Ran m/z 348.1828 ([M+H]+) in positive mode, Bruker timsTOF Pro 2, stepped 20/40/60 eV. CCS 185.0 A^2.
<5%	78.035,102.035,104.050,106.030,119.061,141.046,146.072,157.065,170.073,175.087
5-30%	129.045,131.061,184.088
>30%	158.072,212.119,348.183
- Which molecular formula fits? C20H21N5O
- Putative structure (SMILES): CN(C(=O)c1ccccn1)C1CCN(c2ncnc3ccccc23)CC1
